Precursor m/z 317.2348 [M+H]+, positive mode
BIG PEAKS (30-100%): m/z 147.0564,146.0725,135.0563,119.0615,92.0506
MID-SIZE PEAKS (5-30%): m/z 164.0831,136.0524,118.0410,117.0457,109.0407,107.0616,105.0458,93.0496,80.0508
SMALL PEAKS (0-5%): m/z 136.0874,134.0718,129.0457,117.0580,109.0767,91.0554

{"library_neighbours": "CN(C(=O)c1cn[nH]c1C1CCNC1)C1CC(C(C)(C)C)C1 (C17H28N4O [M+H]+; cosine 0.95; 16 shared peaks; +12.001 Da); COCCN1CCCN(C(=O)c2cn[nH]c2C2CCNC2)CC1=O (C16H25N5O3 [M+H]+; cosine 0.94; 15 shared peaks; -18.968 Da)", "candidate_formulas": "C15H29FN4O2 (+0.2 ppm), C16H33N2O2P (-1.4 ppm), C18H28N4O (+3.8 ppm); 10 CHNOPSFCl formulas within 10 ppm", "formula": "C18H28N4O", "groups": "amide, secondary amine, pyrrolidine, pyrazole", "smiles": "O=C(NCC(C1CCC1)C1CCC1)c1cn[nH]c1C1CCNC1", "name": "N-(2,2-dicyclobutylethyl)-5-(pyrrolidin-3-yl)-1H-pyrazole-4-carboxamide", "instrument": "Bruker timsTOF Pro 2", "collision_energy": "60 eV", "ccs": "185.7"}
